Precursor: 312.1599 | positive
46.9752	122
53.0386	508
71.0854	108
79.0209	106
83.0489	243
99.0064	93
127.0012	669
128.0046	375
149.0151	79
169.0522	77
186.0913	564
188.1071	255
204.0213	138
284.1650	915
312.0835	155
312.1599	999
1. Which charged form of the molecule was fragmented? [M+H-H2O]+
2. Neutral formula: C19H23NO4
3. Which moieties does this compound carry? carboxylic acid; amide; benzene ring; furan
4. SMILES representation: CC(C)(CC(=O)O)CC(=O)Nc1ccc2oc3c(c2c1)CCCC3
5. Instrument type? Orbitrap ID-X, MSn scans merged into one pseudo-MS2
6. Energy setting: NCE 20/30/40/60 merged
